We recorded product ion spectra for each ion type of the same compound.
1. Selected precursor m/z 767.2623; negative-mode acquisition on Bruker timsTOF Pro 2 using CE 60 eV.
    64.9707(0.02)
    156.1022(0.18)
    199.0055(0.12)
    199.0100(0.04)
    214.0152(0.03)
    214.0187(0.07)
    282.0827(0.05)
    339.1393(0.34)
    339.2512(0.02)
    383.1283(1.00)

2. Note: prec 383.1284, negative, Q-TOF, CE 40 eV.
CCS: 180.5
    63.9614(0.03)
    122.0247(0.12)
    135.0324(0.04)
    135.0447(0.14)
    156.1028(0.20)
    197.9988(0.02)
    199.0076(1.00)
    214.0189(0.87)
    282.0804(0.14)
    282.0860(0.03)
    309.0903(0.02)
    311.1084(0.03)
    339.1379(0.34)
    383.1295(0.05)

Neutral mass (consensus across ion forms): 384.1348 from 767.2623 as [2M-H]-, 384.1357 from 383.1284 as [M-H]-
Formula	C17H24N2O6S
Fragments	from the [2M-H]- precursor, 383.1283 C17H23N2O6S-, 214.0187 C8H8NO4S-, 199.0055 C8H7O4S-, 156.1022 C8H14NO2-
Smiles	c12ccc(S(=O)(=O)N3CCC(N(CC)CC(=O)O)CC3)cc1OCCO2
Name	2-{[1-(2,3-dihydro-1,4-benzodioxine-6-sulfonyl)piperidin-4-yl](ethyl)amino}acetic acid
